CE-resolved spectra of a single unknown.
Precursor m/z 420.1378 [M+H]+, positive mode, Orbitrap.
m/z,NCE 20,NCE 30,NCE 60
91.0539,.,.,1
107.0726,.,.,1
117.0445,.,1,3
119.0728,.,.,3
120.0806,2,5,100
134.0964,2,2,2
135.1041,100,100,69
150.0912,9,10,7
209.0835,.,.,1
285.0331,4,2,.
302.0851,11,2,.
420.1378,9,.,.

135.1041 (C9H13N+) dominates at low energy and 120.0806 (C8H10N+) at high energy.
1. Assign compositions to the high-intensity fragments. 135.1041 C9H13N+, 120.0806 C8H10N+
2. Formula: C23H21N3O3S
3. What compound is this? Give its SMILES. C(C)c1ccccc1N(C)S(=O)(=O)c1ccccc1-c1nc(-c2ccccc2)no1
4. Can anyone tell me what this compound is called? N-(2-ETHYLPHENYL)-N-METHYL-2-(3-PHENYL-1,2,4-OXADIAZOL-5-YL)BENZENE-1-SULFONAMIDE
